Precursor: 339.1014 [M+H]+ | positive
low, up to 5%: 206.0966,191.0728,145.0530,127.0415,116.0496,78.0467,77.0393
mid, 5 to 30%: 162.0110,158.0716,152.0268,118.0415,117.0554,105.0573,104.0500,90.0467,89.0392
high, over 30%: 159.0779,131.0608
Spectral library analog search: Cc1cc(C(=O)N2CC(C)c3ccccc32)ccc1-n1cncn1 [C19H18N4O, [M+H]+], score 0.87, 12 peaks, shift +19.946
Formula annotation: C18H15ClN4O
Substructure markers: 77.0393 = phenyl
Ring/double-bond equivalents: 13
What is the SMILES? Cc1cc(C(=O)N2CCc3c(Cl)cccc32)ccc1-n1cncn1
Instrument: Bruker timsTOF Pro 2
Energy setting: 60 eV
CCS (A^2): 193.3
